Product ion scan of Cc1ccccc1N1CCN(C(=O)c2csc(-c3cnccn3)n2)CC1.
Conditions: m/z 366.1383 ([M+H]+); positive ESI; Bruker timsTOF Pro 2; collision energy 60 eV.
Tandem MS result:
- TALL: 190.0093 162.0125
- MEDIUM: 189.0236 135.0022 123.0019 79.0303
- SHORT: 119.0731 118.0407
